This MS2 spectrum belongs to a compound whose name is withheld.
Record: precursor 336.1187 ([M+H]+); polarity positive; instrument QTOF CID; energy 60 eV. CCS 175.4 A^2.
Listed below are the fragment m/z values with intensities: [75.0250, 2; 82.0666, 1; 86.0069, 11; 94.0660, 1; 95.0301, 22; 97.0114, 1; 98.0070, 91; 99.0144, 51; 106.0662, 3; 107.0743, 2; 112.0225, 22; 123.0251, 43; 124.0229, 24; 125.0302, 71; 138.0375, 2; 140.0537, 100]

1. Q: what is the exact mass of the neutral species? 335.1104
2. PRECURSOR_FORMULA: C16H19FN3O2S+
3. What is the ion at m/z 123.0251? C7H4FO+
4. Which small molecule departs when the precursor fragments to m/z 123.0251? C9H15N3OS
5. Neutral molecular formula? C16H18FN3O2S
6. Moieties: amide, benzene ring, thiazole, aryl fluoride
7. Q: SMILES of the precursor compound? CCC(C)(NC(=O)CNC(=O)c1cccc(F)c1)c1nccs1
